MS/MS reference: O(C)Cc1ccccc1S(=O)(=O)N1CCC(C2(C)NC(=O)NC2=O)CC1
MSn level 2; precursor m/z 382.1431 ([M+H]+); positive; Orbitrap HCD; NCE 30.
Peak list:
82.065 | 100
98.060 | 12
109.065 | 10
153.001 | 10
155.016 | 11
185.027 | 33
236.074 | 53
350.117 | 26
